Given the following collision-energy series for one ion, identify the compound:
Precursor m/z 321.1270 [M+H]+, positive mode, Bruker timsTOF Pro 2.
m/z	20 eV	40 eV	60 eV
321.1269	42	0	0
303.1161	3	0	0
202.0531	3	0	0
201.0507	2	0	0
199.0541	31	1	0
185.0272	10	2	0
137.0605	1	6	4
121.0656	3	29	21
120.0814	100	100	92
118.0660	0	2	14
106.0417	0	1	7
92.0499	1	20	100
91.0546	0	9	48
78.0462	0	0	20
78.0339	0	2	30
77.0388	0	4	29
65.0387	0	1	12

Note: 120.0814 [C8H10N+] is the top peak at low CE, replaced by 92.0499 [C6H6N+] once the energy is high.
Determine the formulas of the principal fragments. 121.0656 C8H9O+; 120.0814 C8H10N+; 118.0660 C8H8N+; 92.0499 C6H6N+; 91.0546 C7H7+; 78.0462 C6H6+; 78.0339 C5H4N+; 77.0388 C6H5+
Q: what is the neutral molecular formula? C16H20N2O3S
Structure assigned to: 4-methoxy-2-methyl-N-[(1R)-1-(pyridin-2-yl)propyl]benzene-1-sulfonamide
Proposed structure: CCC(NS(=O)(=O)c1ccc(OC)cc1C)c1ccccn1
